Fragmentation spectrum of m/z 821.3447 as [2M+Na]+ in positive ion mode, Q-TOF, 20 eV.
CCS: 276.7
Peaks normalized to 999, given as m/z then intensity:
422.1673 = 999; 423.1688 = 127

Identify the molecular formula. C19H24F3N3O3
